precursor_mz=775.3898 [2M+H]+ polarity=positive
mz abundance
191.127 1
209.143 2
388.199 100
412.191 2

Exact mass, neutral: 387.1907. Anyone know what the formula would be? C19H25N5O4. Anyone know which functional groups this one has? lactam; methoxy; urea; benzene ring; pyrazole. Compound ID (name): 3-(3,4-dimethoxyphenyl)-1-[1-(1,3-dimethyl-1H-pyrazol-5-yl)-2-oxopiperidin-3-yl]urea. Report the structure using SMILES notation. COc1ccc(NC(=O)NC2CCCN(c3cc(C)nn3C)C2=O)cc1OC. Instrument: Bruker timsTOF Pro 2. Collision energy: 20 eV. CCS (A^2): 267.1.
